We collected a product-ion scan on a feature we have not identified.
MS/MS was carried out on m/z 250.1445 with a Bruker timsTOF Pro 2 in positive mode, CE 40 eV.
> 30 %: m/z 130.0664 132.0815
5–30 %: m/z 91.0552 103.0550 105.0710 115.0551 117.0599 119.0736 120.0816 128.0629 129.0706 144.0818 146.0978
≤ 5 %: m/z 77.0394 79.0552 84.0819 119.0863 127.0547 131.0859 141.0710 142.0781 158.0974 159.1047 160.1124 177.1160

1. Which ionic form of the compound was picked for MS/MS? [M+H]+
2. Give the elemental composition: C14H19NO3
3. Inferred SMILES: CC1CN(C(C)C(=O)O)CC(c2ccccc2)O1
